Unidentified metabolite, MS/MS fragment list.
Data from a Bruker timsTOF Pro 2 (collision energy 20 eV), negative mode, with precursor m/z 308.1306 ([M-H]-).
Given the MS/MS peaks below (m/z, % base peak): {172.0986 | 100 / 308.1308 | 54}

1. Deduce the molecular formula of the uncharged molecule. C16H20FNO4
2. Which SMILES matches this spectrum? c1ccc(CC(=O)NCC(C(=O)O)C2CCOCC2)c(F)c1
